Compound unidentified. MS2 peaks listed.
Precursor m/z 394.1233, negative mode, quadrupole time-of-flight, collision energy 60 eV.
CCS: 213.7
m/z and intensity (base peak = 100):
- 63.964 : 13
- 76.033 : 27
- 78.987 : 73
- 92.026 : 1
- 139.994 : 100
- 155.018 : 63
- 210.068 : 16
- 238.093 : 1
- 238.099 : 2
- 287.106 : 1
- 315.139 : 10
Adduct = [M-H]-
Neutral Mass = 395.1304
Precursor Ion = C21H20N3O3S-
Fragments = 155.018 C7H7O2S-, 78.987 CH3O2S-, 76.033 C6H4-
Formula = C21H21N3O3S
Smiles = CS(=O)(=O)c1ccc(C(=O)Nc2ccc(-c3cn4c(n3)CCCC4)cc2)cc1
